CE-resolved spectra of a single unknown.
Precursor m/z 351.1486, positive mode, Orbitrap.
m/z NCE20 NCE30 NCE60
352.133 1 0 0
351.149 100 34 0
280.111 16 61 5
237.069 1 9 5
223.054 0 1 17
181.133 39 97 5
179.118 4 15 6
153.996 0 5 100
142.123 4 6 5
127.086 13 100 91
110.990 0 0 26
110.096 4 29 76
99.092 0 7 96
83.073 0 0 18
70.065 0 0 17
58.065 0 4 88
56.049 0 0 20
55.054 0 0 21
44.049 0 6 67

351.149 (C16H23N4O3S+) dominates at low energy and 153.996 (C6H4NO2S+) at high energy.
Adduct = [M+H]+
Fragments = 280.111 C13H18N3O2S+; 223.054 C10H11N2O2S+; 181.133 C10H17N2O+; 179.118 C10H15N2O+; 153.996 C6H4NO2S+; 127.086 C6H11N2O+; 110.990 C5H3OS+; 110.096 C7H12N+
Formula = C16H22N4O3S
Smiles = CN1CCC(N2CCC(NC(=O)c3ccc(C(N)=O)s3)CC2)C1=O
